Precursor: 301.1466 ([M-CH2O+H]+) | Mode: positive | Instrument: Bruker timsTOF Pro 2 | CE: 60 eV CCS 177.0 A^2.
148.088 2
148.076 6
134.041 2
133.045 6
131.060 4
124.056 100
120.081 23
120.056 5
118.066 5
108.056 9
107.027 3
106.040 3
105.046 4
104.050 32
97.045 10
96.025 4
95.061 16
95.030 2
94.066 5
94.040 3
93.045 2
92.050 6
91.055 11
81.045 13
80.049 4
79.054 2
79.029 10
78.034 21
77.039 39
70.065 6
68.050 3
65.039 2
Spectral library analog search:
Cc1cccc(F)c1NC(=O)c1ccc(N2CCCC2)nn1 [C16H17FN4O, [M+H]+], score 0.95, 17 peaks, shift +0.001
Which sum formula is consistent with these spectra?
C17H19FN4O2
Identify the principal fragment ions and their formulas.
124.056 C7H7FN+; 120.081 C8H10N+; 104.050 C7H6N+; 78.034 C5H4N+; 77.039 C6H5+
Canonical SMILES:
C(=O)(Nc1ccn(C)n1)C1CCN(C(=O)c2ccc(F)cc2)CC1
